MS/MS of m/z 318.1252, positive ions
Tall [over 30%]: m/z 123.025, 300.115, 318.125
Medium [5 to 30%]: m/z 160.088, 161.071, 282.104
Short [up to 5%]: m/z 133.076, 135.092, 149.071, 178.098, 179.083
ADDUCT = [M+H]+
NEUTRAL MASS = 317.1176
CANDIDATE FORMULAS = C16H16FN3O3 (+1.1 ppm), C10H22Cl2FN5O (-2.0 ppm), C9H13F2N9O2 (+6.0 ppm), C11H22F2NO5P (-7.7 ppm), C10H25Cl2N5S (-9.0 ppm); 50 CHNOPSFCl formulas within 10 ppm
FORMULA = C16H16FN3O3
SMILES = O=C(O)c1cn[nH]c1C1CCCCN1C(=O)c1ccccc1F
INSTRUMENT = Bruker timsTOF Pro 2
COLLISION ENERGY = 20 eV
CCS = 166.7
